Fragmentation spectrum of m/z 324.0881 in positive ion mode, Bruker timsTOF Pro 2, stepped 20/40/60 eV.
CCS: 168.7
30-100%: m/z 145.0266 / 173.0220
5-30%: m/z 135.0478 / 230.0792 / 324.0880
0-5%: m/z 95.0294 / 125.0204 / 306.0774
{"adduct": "[M+H]+", "formula": "C13H16F3NO3S", "groups": "amide, sulfone, benzene ring, trifluoromethyl", "smiles": "CCS(=O)(=O)CC(C)NC(=O)c1ccc(C(F)(F)F)cc1"}
